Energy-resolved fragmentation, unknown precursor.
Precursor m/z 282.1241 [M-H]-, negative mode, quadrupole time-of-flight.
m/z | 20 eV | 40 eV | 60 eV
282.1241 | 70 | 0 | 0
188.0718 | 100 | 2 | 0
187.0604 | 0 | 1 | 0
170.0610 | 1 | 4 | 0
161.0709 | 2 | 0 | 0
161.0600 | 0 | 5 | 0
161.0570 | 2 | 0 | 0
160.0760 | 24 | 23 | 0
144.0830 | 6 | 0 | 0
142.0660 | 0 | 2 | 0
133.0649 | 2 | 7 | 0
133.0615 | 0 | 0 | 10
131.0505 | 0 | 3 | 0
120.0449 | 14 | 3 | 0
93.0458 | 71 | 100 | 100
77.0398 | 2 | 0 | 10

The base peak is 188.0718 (C11H10NO2-) when the collision energy is low and 93.0458 (C5H5N2-) when it is high.
1. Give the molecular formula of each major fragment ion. 188.0718 C11H10NO2-; 160.0760 C10H10NO-; 120.0449 C7H6NO-; 93.0458 C5H5N2-; 77.0398 C6H5-
2. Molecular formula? C16H17N3O2
3. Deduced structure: O=C(CCCNC(=O)c1ccccc1)Nc1cccnc1
